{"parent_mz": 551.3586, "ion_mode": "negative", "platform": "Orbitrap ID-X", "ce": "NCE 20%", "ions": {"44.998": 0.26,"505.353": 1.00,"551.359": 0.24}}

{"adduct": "[M+HCOO]-", "neutral_mass": "506.3607", "formula": "C30H50O6", "neutral_losses": "CH2O2 (formic acid from the adduct) to 505.353", "class": "Prenol lipids", "np_class": "Terpenoids > Triterpenoids", "smiles": "CC1(C)CC2C3=CCC4C5(C)CCC(O)C(C)(CO)C5CCC4(C)C3(C)CC(O)C2(CO)C(O)C1O", "reported_from": "Gymnema sylvestre, Camellia sasanqua, Camellia oleifera, Aesculus indica, among others"}
